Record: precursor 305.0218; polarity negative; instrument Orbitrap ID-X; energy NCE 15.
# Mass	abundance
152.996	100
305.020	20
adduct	[M+Cl]-
candidate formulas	C10H11ClN4O3 (+1.6 ppm), C10H19ClO2S2 (+3.3 ppm), C9H19O3PS2 (+4.0 ppm); 20 CHNOPSFCl formulas within 5 ppm
formula	C10H11ClN4O3
smiles	OCC1OC(n2cnc3c(Cl)ncnc32)CC1O
